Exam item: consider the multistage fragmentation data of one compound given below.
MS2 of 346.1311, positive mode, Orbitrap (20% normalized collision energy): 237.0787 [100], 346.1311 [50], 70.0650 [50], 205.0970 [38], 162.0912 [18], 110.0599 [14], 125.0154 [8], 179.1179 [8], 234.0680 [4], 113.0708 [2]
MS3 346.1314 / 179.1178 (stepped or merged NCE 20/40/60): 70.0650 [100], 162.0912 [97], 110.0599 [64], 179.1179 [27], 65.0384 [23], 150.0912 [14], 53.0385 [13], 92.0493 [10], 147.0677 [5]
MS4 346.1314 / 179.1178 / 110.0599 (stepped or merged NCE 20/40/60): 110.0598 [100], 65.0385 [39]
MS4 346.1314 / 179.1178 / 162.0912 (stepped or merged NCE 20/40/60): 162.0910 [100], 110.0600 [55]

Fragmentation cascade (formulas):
C18H21ClN3O2+, minus C8H6ClNO gives C10H15N2O+, minus C4H7N gives C6H8NO+
C18H21ClN3O2+, minus C8H6ClNO gives C10H15N2O+, minus H3N gives C10H12NO+
Question: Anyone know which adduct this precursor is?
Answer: [M+H]+
Question: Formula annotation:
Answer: C18H20ClN3O2
Question: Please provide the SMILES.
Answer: c1(CNC(=O)N2CCC(Oc3ccc(C)cn3)C2)ccc(Cl)cc1
